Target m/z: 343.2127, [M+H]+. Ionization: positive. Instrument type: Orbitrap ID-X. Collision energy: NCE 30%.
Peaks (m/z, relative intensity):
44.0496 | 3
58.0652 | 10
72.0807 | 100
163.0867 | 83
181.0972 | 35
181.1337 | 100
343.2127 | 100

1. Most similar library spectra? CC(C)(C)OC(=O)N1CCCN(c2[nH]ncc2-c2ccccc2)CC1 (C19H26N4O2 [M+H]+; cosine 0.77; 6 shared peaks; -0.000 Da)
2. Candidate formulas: C19H26N4O2 (-0.4 ppm), C16H30ClF3N2 (+1.4 ppm), C14H29F3N4S (-3.2 ppm); 17 CHNOPSFCl formulas within 5 ppm
3. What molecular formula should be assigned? C19H26N4O2
4. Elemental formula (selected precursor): C19H27N4O2+
5. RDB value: 9
6. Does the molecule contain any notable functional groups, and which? amide, tertiary amine, benzene ring, pyrazole
7. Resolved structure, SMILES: CN(C)CCOc1ccc(NC(=O)c2n[nH]c3c2CCCCC3)cc1
